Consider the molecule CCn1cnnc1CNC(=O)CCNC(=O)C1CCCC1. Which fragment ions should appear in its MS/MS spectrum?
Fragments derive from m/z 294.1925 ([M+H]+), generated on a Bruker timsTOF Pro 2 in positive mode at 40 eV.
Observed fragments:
+++ [30-100%]: 127.0984, 98.0717
++ [5-30%]: 181.1089, 110.0716, 99.0700, 97.0650, 70.0404, 69.0702
+ [0-5%]: 198.1344, 169.1085
